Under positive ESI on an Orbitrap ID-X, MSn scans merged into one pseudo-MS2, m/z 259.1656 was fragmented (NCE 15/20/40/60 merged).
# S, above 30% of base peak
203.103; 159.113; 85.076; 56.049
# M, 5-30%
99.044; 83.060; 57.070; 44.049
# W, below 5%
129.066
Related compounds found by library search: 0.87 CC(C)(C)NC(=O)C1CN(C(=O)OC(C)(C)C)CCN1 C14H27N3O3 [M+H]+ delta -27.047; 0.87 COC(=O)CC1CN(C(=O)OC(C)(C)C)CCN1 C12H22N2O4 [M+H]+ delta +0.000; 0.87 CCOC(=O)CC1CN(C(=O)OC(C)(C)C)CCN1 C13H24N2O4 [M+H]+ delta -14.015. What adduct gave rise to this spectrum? [M+H]+. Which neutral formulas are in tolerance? C12H22N2O4 (+1.4 ppm), C13H18N6 (-3.8 ppm), C15H21F3 (-4.7 ppm). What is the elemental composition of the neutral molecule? C12H22N2O4. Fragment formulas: 203.103 C8H15N2O4+, 159.113 C7H15N2O2+, 99.044 C5H7O2+, 85.076 C4H9N2+, 56.049 C3H6N+. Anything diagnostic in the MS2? 57.070 = butyl cation. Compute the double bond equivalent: 3. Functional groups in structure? ester, methoxy, secondary amine, carbamate, piperazine. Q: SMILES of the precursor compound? COC(=O)CC1CNCCN1C(=O)OC(C)(C)C.
